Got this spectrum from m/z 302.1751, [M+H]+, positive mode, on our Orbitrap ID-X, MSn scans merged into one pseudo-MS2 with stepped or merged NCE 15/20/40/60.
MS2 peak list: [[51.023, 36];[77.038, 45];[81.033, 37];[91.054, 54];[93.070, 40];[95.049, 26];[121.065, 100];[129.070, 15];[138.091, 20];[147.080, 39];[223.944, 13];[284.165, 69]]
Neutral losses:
H2O (water) to 284.165
What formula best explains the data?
C18H23NO3
Structure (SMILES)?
CC(O)(CNC(=O)CCCc1ccccc1)Cc1ccco1
